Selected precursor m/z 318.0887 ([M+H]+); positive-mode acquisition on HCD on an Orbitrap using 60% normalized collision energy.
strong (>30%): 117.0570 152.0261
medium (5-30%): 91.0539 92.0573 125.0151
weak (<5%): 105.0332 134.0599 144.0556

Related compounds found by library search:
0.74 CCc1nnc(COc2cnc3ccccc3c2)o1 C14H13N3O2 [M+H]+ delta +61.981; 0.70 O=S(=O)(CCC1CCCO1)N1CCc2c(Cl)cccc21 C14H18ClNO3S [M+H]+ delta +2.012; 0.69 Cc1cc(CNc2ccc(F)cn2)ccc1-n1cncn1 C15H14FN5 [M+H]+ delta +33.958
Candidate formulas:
C7H14ClF2N7O3 (-0.2 ppm), C16H16NO4P (-0.9 ppm), C17H16ClNO3 (-1.4 ppm), C11H16F4NO3P (+3.3 ppm); 31 CHNOPSFCl formulas within 5 ppm
Formula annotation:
C17H16ClNO3
Please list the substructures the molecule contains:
carboxylic acid; ketone; aniline nitrogen; benzene ring; aryl chloride
Which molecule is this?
2-(3-chloro-2-methylanilino)-4-oxo-4-phenylbutanoic acid
What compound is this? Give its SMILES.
Cc1c(Cl)cccc1NC(CC(=O)c1ccccc1)C(=O)O
